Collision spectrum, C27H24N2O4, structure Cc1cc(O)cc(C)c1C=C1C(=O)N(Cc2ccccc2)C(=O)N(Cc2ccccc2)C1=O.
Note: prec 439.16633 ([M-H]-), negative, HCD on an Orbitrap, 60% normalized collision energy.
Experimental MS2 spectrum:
ABUNDANT: 173.06046 [C11H9O2-] | LESS ABUNDANT: 144.05782 [C10H8O-] / 158.03706 [C10H6O2-] / 172.05274 [C11H8O2-] | LOW ABUNDANCE: 41.99817 [CNO-] / 130.04225 [C9H6O-] / 145.06567 [C10H9O-] / 170.06094 [C11H8NO-] / 262.12290 [C18H16NO-] / 333.08703 [C19H13N2O4-]
